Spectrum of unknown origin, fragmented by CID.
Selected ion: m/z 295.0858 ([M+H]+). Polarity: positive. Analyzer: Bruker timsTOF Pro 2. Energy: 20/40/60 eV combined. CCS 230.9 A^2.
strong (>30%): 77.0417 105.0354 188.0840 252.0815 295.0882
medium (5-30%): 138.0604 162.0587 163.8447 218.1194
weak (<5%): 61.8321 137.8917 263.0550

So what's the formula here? C12H14N4O3S. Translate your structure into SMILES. c1ccccc1-c1nc(N2CCNS(=O)(=O)CC2)no1. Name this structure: 5-(5-phenyl-1,2,4-oxadiazol-3-yl)-1lambda6,2,5-thiadiazepane-1,1-dione.
